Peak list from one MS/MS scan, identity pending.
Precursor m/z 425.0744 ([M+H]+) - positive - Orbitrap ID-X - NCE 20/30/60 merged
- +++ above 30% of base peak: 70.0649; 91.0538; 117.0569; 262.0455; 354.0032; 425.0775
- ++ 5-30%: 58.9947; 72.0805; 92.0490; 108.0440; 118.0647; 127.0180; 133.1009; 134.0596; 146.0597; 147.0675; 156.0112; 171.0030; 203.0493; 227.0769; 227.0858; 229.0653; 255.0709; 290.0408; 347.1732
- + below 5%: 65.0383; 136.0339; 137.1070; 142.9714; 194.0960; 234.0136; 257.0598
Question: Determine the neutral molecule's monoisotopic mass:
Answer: 424.0682
Question: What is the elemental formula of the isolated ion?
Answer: C19H22ClN2O3S2+
Question: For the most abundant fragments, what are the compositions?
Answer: 262.0455 C14H13ClNS+, 171.0030 C8H8ClS+, 146.0597 C9H8NO+, 127.0180 C9H3O+, 118.0647 C8H8N+, 117.0569 C8H7N+, 72.0805 C4H10N+, 70.0649 C4H8N+
Question: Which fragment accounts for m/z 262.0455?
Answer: C14H13ClNS+
Question: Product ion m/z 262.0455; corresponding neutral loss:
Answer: C5H9NO3S
Question: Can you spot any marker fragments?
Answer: 70.0649 = pyrrolinium (proline/pyrrolidine immonium)
Question: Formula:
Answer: C19H21ClN2O3S2
Question: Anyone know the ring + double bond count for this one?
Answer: 10
Question: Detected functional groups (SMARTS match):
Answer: amide; sulfonamide; thioether; benzene ring; pyrrolidine; aryl chloride
Question: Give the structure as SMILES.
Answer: CC(Sc1ccc(Cl)cc1)C(=O)Nc1ccc(S(=O)(=O)N2CCCC2)cc1
Question: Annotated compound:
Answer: 2-[(4-chlorophenyl)sulfanyl]-N-[4-(1-pyrrolidinylsulfonyl)phenyl]propanamide
